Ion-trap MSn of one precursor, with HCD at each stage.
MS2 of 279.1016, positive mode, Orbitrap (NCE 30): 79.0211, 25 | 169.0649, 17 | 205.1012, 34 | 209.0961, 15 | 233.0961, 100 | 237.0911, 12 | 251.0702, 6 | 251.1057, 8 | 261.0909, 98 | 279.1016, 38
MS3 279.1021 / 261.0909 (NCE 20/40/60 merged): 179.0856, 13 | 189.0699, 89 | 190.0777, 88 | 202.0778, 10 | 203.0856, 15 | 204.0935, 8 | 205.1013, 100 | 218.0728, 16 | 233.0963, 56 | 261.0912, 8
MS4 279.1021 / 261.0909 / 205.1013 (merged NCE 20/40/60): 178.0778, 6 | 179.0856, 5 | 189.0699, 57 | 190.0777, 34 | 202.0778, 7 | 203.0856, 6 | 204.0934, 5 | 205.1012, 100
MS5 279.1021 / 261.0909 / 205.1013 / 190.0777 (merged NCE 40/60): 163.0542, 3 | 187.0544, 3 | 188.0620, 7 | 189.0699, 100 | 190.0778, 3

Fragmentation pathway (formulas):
C18H15O3+, minus H2O gives C18H13O2+, minus C2O2 gives C16H13+, minus CH3 gives C15H10+
Which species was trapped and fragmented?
[M+H]+
Formula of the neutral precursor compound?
C18H14O3
Proposed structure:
Cc1cccc2c3c(ccc12)C1=C(C(=O)C3=O)C(C)CO1
Identify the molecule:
Dihydrotanshinone I
